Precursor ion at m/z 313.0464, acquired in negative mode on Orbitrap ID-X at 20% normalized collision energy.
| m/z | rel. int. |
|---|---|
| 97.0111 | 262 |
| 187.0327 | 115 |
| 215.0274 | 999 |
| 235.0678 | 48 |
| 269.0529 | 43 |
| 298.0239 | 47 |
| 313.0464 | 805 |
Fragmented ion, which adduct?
[M-H]-
Formula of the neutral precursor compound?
C16H14N2OS2
Determine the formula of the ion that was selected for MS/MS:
C16H13N2OS2-
Label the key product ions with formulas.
298.0239 C15H10N2OS2-; 215.0274 C11H7N2OS-; 187.0327 C10H7N2S-; 97.0111 C5H5S-
Name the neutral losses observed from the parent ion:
CH3 (a methyl radical) to 298.0239
What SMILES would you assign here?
Cc1ccc(C(=O)NCc2cncc(-c3cccs3)c2)s1
